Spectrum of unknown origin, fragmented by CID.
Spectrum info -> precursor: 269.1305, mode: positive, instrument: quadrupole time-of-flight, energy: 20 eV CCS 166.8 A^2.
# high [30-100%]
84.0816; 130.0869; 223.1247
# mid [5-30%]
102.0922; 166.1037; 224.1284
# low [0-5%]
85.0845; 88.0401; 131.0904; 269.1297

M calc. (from [M+H]+): 269.1305 - 1.0073 = 268.1232 Da
With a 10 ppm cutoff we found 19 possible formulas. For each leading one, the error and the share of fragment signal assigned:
C13H17FN2O3 +3.4 ppm, 98%
C7H18FN6O2P +7.2 ppm, 98%
C16H16N2O2 +7.6 ppm, 90%
C10H21FN2O3S -9.2 ppm, 91%
Candidate C13H17FN2O3 preferred (+3.4 ppm, RDBE 6); candidates such as C7H18FN6O2P achieve the same coverage only with more heteroatom kinds.
Interpreting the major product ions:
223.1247 C12H16FN2O+, loss of formic acid (or H2O + CO) (CH2O2)
130.0869 C6H12NO2+, loss of C7H6FNO
102.0922 C5H12NO+, loss of C8H6FNO2
88.0401 C3H6NO2+, loss of C10H12FNO
84.0816 C5H10N+, loss of C8H8FNO3
Annotated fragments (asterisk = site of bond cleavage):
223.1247 *C(CCC)NCC(=O)Nc1cccc(F)c1
130.0869 *CNC(CCC)C(=O)O
102.0922 *NC(CCC)C(*)=O
84.0816 *CNC(*)CCC
Match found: C13H17FN2O3 / C(CCC)(NCC(=O)Nc1cccc(F)c1)C(=O)O
